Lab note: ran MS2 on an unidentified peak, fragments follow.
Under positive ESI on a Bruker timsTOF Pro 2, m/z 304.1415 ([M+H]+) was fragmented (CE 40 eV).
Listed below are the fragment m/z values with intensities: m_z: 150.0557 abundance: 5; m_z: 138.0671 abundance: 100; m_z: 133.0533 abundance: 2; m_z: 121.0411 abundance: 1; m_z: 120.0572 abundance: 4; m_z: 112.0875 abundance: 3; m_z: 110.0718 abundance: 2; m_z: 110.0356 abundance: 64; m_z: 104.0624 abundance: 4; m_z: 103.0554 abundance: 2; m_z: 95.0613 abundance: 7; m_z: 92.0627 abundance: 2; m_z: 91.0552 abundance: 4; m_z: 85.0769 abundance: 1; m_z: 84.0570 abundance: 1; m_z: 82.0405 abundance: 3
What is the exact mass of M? 303.1331. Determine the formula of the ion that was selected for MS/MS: C14H18N5O3+. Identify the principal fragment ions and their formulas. 150.0557 C8H8NO2+; 138.0671 C6H8N3O+; 110.0356 C4H4N3O+; 104.0624 C8H8+; 95.0613 C5H7N2+. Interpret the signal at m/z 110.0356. C4H4N3O+. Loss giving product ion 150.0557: C6H10N4O. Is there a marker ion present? 91.0552 = benzyl/tropylium. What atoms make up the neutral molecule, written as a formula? C14H17N5O3. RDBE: 9. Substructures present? nitro; urea; benzene ring; pyrazole. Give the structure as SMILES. CCn1cc(NC(=O)NCCc2ccc([N+](=O)[O-])cc2)cn1.
